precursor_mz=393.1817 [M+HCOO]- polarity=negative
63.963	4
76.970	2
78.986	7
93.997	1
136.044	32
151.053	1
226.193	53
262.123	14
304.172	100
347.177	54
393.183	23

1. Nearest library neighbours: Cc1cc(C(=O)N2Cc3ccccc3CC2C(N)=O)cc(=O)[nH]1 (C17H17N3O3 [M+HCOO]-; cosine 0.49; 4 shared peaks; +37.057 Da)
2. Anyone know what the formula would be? C14H28N4O4S
3. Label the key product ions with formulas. 347.177 C14H27N4O4S-, 304.172 C13H26N3O3S-, 262.123 C10H20N3O3S-, 226.193 C12H24N3O-, 136.044 C4H10NO2S-
4. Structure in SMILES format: NC(=O)N1CCCC(C(=O)NCCCN(C(C)C)S(C)(=O)=O)C1
5. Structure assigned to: N3-{3-[N-(propan-2-yl)methanesulfonamido]propyl}piperidine-1,3-dicarboxamide
6. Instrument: Bruker timsTOF Pro 2
7. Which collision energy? 20/40/60 eV combined
8. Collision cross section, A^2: 190.7
